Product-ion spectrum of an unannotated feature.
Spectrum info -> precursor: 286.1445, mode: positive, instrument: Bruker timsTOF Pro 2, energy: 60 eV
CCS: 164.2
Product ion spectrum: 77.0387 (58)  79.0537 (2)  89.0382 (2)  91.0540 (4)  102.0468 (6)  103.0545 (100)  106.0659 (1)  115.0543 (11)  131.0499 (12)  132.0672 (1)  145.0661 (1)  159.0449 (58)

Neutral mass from [M+H]+: 286.1445 - 1.0073 = 285.1372 Da.
Even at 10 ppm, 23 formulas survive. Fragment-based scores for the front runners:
C10H19N7OS +0.2 ppm, 100%
C17H19NO3 +2.6 ppm, 100%
C12H20ClN5O +5.6 ppm, 90%
C11H20N5O2P +6.2 ppm, 77%
C10H16FN7O2 +8.0 ppm, 77%
Coverage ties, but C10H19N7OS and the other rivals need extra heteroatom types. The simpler C17H19NO3 is right (+2.6 ppm; RDBE 9).
Identify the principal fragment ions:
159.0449 C10H7O2+, loss of C7H13NO
131.0499 C9H7O+, loss of C8H13NO2
115.0543 C9H7+, loss of C8H13NO3
103.0545 C8H7+, loss of C9H13NO3
77.0387 C6H5+, loss of C11H15NO3; phenyl
The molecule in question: rac-(4aR,7aS)-1-(3-methyl-1-benzofuran-2-carbonyl)-octahydrofuro[3,4-b]pyridine (C17H19NO3), SMILES Cc1c(C(=O)N2CCCC3COCC32)oc2ccccc12.
Configuration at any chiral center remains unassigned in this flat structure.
